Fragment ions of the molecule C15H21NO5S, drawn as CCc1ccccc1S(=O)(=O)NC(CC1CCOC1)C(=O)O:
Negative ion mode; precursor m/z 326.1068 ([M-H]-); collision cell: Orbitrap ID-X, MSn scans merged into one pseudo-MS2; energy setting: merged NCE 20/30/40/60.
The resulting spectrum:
+++, above 30% of base peak: 63.962 [O2S-], 78.973 [HNO2S-], 169.033 [C8H9O2S-], 184.044 [C8H10NO2S-]
++, 5-30%: 61.970 [NOS-], 77.965 [NO2S-], 79.981 [H2NO2S-], 326.106 [C15H20NO5S-]
